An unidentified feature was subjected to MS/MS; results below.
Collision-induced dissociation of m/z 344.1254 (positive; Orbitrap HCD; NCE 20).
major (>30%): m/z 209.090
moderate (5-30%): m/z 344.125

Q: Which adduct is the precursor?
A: [M+H]+
Q: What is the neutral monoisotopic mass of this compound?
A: 343.1177
Q: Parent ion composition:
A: C12H21F3N3O3S+
Q: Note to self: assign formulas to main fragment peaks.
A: 209.090 C8H12F3N2O+
Q: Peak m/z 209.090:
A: C8H12F3N2O+
Q: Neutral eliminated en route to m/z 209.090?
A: C4H9NO2S
Q: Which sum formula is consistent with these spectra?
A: C12H20F3N3O3S
Q: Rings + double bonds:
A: 3
Q: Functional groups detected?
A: sulfone; tertiary amine; urea; pyrrolidine; trifluoromethyl
Q: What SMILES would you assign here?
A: O=C(NCC1CCN(CC(F)(F)F)C1)N1CCS(=O)(=O)CC1
